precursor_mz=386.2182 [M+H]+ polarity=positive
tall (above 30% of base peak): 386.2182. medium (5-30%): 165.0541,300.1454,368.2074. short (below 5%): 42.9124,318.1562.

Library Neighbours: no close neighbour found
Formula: C20H27N5O3
Smiles: Cc1cn2c3c(=O)n(CC(=O)C(C)(C)C)c(=O)n(C)c3nc2n1C1CCCC1
Instrument: Orbitrap ID-X
Collision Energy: NCE 20
